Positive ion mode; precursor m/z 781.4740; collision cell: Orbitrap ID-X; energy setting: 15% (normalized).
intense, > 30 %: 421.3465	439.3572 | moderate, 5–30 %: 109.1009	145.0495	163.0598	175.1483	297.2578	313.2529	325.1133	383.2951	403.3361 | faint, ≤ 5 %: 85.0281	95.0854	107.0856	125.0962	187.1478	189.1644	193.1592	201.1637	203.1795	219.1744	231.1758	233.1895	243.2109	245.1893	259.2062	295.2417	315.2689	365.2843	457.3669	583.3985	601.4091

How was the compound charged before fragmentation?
[M+H-H2O]+
What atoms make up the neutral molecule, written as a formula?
C42H70O14
Annotation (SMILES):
CC(=CCCC(CO)C1CCC2(C)C3CCC4C(C)(C)C(OC5OC(CO)C(O)C(O)C5O)CC(O)C45CC35CCC12C)COC1OC(CO)C(O)C(O)C1O
